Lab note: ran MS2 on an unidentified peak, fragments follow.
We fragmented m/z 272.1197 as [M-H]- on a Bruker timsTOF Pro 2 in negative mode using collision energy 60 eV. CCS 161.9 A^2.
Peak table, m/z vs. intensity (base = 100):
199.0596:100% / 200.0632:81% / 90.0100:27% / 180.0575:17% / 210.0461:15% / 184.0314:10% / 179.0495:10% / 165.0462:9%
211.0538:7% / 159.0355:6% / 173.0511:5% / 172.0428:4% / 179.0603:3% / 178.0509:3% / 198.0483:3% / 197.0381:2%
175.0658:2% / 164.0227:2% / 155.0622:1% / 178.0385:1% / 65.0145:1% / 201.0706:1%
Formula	C15H16FN3O
Smiles	Cc1cc(F)cc2c(NC(C)CCO)c(C#N)cnc12
